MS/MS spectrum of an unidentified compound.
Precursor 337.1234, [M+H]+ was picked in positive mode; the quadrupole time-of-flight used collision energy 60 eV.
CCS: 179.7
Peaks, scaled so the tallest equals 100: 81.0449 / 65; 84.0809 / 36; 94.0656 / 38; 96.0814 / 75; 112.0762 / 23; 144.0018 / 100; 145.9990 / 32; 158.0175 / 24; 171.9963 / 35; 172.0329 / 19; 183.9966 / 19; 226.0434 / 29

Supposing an [M+H]+ ion, M works out to 337.1234 - 1.0073 = 336.1161 Da.
Of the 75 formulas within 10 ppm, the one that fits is C16H18ClFN4O (+2.4 ppm, RDBE 9).
Main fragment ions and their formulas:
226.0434 C11H10ClFNO+, loss of C5H9N3
171.9963 C7H4ClFNO+, loss of C9H15N3
144.0018 C6H4ClFN+, loss of C10H15N3O
96.0814 C6H10N+, loss of C10H9ClFN3O
94.0656 C6H8N+, loss of C10H11ClFN3O
84.0809 C5H10N+, loss of C11H9ClFN3O; tetrahydropyridinium (piperidine type)
81.0449 C4H5N2+, loss of C12H14ClFN2O
Bond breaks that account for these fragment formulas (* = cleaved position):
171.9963 *C(=O)Nc1ccc(F)c(Cl)c1
144.0018 *Nc1ccc(F)c(Cl)c1
96.0814 *CN1CCC(*)CC1
94.0656 *CN1CCC(*)CC1
Pretty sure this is O=C(Nc1ccc(F)c(Cl)c1)C1CCN(Cc2ncc[nH]2)CC1 - formula checks out as C16H18ClFN4O.
